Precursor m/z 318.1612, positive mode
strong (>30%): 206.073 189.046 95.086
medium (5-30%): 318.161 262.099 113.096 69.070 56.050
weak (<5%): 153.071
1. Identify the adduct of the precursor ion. [M+H]+
2. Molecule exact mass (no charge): 317.1540
3. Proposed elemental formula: C17H20FN3O2
4. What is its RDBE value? 9
5. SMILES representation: C1COC(C)(C)CC1NC(=O)c1cnn(-c2ccccc2F)c1
6. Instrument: Orbitrap ID-X
7. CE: NCE 20
